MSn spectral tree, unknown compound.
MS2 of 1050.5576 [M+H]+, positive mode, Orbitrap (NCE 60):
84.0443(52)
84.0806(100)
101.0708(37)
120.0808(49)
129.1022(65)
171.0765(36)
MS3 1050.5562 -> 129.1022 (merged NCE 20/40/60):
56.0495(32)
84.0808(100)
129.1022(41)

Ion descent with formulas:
C46H76N13O15+ -(C40H63N11O14)-> C6H13N2O+
What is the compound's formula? C46H75N13O15
Structural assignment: CC(=O)NCC(=O)NC(C)C(=O)NC(CCC(N)=O)C(=O)NC(Cc1ccccc1)C(=O)NC(CO)C(=O)NC(CCCCN)C(=O)NC(C(=O)NC(C)C(=O)NC(C)C(=O)NC(CCCCN)C(=O)O)C(C)O
